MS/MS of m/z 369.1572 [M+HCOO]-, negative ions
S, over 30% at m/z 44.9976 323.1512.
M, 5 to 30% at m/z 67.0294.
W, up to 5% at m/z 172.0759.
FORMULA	C18H20N4O2
PRECURSOR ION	C19H21N4O4-
SMILES	Cc1ccc(-c2cc(CC(=O)NCCCn3ccnc3)no2)cc1
INSTRUMENT	Orbitrap ID-X
COLLISION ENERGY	stepped or merged NCE 15/20/60
